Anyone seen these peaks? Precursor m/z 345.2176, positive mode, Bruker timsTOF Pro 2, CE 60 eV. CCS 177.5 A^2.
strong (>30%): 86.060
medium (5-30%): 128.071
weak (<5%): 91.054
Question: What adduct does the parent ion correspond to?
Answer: [M+H]+
Question: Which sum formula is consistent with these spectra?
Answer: C20H28N2O3
Question: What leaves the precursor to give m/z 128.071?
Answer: C14H19NO
Question: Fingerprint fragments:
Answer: 91.054 = benzyl/tropylium
Question: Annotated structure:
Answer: CC(=O)N1CCOCC1C(=O)NCC1(Cc2ccccc2)CCCC1
